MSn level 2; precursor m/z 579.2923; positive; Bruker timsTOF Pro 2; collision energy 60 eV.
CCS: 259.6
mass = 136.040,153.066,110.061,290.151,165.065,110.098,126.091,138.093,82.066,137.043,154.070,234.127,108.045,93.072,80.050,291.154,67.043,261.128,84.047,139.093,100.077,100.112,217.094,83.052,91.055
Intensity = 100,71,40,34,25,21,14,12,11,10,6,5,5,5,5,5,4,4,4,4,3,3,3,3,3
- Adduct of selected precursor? [2M+H]+
- What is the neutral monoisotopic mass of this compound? 289.1426
- What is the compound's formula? C15H19N3O3
- What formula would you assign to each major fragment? 290.151 C15H20N3O3+, 153.066 C7H9N2O2+, 136.040 C7H6NO2+, 110.098 C7H12N+, 110.061 C6H8NO+
- What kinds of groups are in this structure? amide; pyridine
- Enter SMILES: Oc1ccc(C(=O)NCc2c(CC)noc2CC)c(C)n1
